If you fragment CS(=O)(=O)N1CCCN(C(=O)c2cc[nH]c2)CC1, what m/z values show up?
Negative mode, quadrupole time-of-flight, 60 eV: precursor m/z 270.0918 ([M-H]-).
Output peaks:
<pre>
63.9630,23
77.9656,5
77.9785,9
78.9733,59
78.9862,26
83.0612,13
91.9814,8
93.9969,100
102.0019,5
104.9884,8
120.0122,9
</pre>
CCS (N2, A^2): 158.4
